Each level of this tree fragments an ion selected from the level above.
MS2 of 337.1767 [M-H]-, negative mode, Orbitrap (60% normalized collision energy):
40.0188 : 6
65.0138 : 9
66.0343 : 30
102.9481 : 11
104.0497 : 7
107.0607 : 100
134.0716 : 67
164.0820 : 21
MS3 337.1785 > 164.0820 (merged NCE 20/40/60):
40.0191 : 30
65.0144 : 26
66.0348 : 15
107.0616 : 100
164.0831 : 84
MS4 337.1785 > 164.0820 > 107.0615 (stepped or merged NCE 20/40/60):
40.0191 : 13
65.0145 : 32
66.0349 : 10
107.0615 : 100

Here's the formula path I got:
C18H21N6O- -(C10H11N3)-> C8H10N3O- -(C2H3NO)-> C6H7N2-
1. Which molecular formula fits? C18H22N6O
2. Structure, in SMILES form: CN(C(=O)c1cc(C2CC2)[nH]n1)C1CN(c2cc3c(nn2)CCC3)C1
